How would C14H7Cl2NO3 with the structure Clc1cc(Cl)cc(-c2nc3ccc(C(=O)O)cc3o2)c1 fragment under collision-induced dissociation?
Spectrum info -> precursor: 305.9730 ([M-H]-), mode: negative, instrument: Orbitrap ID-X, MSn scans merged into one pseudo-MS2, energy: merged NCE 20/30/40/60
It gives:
Intense, over 30% at m/z 261.982 [C13H6Cl2NO-].
Moderate, 5 to 30% at m/z 134.025 [C7H4NO2-] 305.972 [C14H6Cl2NO3-].
